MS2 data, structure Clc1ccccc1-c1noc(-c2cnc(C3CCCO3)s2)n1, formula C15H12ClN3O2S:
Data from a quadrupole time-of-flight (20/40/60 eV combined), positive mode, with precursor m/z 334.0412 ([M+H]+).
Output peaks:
111.001|7%
124.022|7% C6H6NS+
136.022|18% C7H6NS+
137.030|13% C7H7NS+
151.007|6% C7H4ClN2+
179.002|12% C8H4ClN2O+
264.000|7% C11H7ClN3OS+
304.031|9% C14H11ClN3OS+
316.031|46% C15H11ClN3OS+
334.041|100% C15H13ClN3O2S+
CCS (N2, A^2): 179.8
